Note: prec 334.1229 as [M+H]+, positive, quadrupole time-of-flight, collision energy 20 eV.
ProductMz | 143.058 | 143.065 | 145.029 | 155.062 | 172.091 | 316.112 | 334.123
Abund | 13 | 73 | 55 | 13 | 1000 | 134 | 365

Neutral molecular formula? C16H19N3O3S. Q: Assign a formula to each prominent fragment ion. 316.112 C16H18N3O2S+, 172.091 C7H14N3S+, 143.065 C6H11N2S+. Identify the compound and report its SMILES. CC(C)(C)c1nnc(CNC(=O)Cc2ccc(C(=O)O)cc2)s1.
